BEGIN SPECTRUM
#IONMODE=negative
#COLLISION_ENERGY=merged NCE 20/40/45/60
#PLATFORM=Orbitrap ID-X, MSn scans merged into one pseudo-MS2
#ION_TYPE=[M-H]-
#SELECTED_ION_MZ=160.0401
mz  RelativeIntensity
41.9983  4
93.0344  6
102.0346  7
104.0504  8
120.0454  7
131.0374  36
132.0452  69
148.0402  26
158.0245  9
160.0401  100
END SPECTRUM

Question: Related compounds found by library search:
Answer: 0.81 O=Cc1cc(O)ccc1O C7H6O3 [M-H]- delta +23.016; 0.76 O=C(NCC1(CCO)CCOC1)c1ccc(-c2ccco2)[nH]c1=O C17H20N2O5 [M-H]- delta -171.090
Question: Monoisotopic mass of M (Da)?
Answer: 161.0477
Question: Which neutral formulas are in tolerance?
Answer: C9H7NO2 (-1.9 ppm), C4H8ClN5 (+3.4 ppm)
Question: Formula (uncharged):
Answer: C9H7NO2
Question: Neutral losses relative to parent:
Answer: CO (carbon monoxide) to 132.0452
Question: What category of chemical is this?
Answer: Indoles and derivatives / Hydroxyindoles
Question: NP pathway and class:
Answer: Alkaloids > Tryptophan alkaloids
Question: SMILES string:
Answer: O=Cc1c[nH]c2cccc(O)c12
Question: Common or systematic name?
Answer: 4-hydroxy-1H-indole-3-carbaldehyde
